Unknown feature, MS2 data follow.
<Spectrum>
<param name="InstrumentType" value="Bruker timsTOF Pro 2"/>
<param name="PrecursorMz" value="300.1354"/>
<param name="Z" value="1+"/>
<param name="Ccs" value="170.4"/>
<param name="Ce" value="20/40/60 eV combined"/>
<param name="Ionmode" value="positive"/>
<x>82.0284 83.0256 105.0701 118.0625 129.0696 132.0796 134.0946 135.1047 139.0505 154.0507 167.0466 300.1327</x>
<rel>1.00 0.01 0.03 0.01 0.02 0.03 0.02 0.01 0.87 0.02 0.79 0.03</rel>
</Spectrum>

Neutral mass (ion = [M+H]+): 300.1354 - 1.0073 = 299.1281 Da.
Q: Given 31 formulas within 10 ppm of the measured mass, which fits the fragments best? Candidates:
C13H18FN3O4 0.0 ppm, 100%
C14H22NO4P -1.7 ppm, 100%
C16H17N3O3 +3.8 ppm, 100%
Rather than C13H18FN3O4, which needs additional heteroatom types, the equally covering C16H17N3O3 is selected (+3.8 ppm, RDBE 10).
The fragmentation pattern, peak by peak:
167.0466 C7H7N2O3+, loss of C9H11N
139.0505 C6H7N2O2+, loss of C10H11NO
82.0284 C4H4NO+, loss of C12H14N2O2
Q: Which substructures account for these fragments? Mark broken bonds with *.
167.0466 *C(=O)Cn1ccc(=O)n(C)c1=O
139.0505 *Cn1ccc(=O)n(C)c1=O
Our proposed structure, CC1Cc2ccccc2N1C(=O)Cn1ccc(=O)n(C)c1=O, matches the formula C16H17N3O3.
